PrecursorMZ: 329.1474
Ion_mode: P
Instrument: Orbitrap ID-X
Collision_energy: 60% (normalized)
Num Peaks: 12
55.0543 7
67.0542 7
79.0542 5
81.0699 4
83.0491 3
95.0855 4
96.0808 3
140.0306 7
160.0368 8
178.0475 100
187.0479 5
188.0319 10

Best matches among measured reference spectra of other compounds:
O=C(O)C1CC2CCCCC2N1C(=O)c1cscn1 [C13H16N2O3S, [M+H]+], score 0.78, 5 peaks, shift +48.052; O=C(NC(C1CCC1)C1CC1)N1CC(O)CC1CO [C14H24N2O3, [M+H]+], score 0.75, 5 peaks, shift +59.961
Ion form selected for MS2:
[M+H]+
Neutral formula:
C16H19F3N2O2
Proposed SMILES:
O=C(Cc1cc(C(F)(F)F)ccn1)N1CC(C2CCOCC2)C1
